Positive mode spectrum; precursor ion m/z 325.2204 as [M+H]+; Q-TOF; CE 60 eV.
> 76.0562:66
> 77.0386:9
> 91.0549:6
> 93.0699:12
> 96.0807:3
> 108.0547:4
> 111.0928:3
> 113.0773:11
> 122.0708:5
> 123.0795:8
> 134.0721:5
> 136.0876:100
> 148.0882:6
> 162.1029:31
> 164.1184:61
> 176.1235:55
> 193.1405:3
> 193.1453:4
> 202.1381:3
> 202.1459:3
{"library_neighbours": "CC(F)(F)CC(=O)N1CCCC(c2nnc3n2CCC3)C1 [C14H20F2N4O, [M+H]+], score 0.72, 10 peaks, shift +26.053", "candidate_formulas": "C12H32N6S2 (+0.4 ppm), C17H26F2N4 (+1.8 ppm), C19H32O2S (+2.5 ppm), C11H28N6O5 (+3.1 ppm), C11H29ClN8O (-6.7 ppm); 19 CHNOPSFCl formulas within 10 ppm", "formula": "C17H26F2N4", "fragments": "176.1235 C9H16F2N+, 164.1184 C9H14N3+, 162.1029 C9H12N3+, 136.0876 C7H10N3+, 123.0795 C6H9N3+, 113.0773 C7H10F+, 93.0699 C7H9+, 77.0386 C6H5+", "smiles": "FC1(F)CCCCC1CN1CCCC(c2nnc3n2CCC3)C1"}
